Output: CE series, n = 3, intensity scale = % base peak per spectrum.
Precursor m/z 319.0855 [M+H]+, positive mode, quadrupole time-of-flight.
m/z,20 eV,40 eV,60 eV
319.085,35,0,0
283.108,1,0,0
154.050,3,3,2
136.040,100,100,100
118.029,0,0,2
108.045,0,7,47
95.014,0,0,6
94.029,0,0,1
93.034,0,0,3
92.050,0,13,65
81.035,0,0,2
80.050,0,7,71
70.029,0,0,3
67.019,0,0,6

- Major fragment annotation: 136.040 C7H6NO2+, 108.045 C6H6NO+, 92.050 C6H6N+, 80.050 C5H6N+
- Predicted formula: C16H15ClN2O3
- SMILES: Cc1cc(=O)c(C(=O)N2CC(C)Oc3c(Cl)cccc32)c[nH]1
